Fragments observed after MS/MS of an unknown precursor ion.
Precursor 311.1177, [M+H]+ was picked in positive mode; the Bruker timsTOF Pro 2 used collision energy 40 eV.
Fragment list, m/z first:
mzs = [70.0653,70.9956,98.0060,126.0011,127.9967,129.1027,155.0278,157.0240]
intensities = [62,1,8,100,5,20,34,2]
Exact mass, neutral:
310.1100
Precursor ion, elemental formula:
C13H19N4O3S+
Identify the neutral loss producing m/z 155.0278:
C7H12N2O2
Key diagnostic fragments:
70.0653 = pyrrolinium (proline/pyrrolidine immonium)
Chemical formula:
C13H18N4O3S
Write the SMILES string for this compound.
CNC(=O)C1CCCN1C(=O)CNC(=O)c1cc(C)sn1
Substance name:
5-methyl-N-{2-[2-(methylcarbamoyl)pyrrolidin-1-yl]-2-oxoethyl}-1,2-thiazole-3-carboxamide
